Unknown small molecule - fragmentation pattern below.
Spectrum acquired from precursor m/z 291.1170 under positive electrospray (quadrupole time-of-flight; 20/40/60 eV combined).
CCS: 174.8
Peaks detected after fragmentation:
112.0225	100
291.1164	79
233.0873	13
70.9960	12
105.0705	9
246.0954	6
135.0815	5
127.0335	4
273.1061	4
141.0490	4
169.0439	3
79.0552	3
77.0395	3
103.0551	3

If [M+H]+ is correct, the neutral compound is 291.1170 - 1.0073 = 290.1097 Da.
A 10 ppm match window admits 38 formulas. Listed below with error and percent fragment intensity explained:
C12H19FN2O3S -1.1 ppm, 100%
C15H18N2O2S +2.8 ppm, 100%
C10H19ClN6S +5.8 ppm, 94%
C8H15FN8OS +8.2 ppm, 100%
Coverage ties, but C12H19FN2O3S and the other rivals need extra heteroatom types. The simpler C15H18N2O2S is right (+2.8 ppm; RDBE 8).
The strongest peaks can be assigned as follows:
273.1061 C15H17N2OS+, loss of water (H2O)
135.0815 C9H11O+, loss of C6H8N2OS
127.0335 C5H7N2S+, loss of C10H12O2
112.0225 C5H6NS+, loss of C10H13NO2
105.0705 C8H9+, loss of C7H10N2O2S
Cleaved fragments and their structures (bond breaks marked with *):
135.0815 *COc1ccc(C)c(C)c1
127.0335 *NCc1csc(C)n1
112.0225 *Cc1csc(C)n1
105.0705 *c1ccc(C)c(C)c1
Identified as Cc1nc(CNC(=O)COc2ccc(C)c(C)c2)cs1 (molecular formula C15H18N2O2S).
